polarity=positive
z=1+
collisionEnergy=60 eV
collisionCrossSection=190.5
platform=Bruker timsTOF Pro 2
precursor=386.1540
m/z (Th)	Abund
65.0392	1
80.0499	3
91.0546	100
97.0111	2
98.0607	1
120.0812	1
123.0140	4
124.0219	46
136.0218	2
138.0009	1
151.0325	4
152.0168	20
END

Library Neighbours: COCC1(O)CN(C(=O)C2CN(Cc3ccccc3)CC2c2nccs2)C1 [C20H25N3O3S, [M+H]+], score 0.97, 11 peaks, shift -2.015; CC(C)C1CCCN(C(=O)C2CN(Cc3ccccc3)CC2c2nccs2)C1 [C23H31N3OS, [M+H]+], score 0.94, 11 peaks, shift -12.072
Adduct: [M+H]+
Neutral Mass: 385.1460
Formula: C20H23N3O3S
Fragments: 152.0168 C7H6NOS+; 124.0219 C6H6NS+; 91.0546 C7H7+
Rdbe: 11
Smiles: C1(C(=O)N2CCC(C(=O)O)C2)CN(Cc2ccccc2)CC1c1nccs1
